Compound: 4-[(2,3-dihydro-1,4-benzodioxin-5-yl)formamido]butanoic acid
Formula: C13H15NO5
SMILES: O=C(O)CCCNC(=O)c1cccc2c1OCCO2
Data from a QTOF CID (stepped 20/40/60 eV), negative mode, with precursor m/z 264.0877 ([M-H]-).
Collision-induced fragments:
91.0181 [14]; 109.0288 [15]; 135.0446 [43]; 178.0507 [21]; 194.0826 [8]
220.0975 [10]; 246.0770 [12]; 264.0879 [100]
